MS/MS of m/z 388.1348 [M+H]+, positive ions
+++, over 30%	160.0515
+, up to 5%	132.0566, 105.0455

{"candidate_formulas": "C14H16F3N7O3 (+2.2 ppm), C19H19ClFN5O (+3.4 ppm), C19H16F3N5O (-8.2 ppm); 118 CHNOPSFCl formulas within 10 ppm", "formula": "C19H19ClFN5O", "smiles": "Cc1ccn2ncc(C(=O)N3CCN(Cc4c(F)cccc4Cl)CC3)c2n1", "instrument": "Bruker timsTOF Pro 2", "collision_energy": "40 eV", "ccs": "191.7"}
